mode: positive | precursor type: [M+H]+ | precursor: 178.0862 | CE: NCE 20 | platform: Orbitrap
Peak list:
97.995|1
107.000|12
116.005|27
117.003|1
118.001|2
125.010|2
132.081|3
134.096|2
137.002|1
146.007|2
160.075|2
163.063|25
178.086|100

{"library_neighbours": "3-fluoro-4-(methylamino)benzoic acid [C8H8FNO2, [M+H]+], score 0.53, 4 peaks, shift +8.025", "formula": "C10H11NO2", "fragments": "163.063 C9H9NO2+", "smiles": "CN1CCc2cc(C(=O)O)ccc21"}
